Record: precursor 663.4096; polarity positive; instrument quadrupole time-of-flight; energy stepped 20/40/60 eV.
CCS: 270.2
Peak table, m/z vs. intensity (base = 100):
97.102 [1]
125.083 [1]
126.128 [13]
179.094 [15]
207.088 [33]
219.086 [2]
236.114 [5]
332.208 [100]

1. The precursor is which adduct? [2M+H]+
2. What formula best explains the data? C17H25N5O2
3. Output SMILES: CC1CCC(N2CC(C(=O)Nc3nncn3C3CC3)CC2=O)CC1
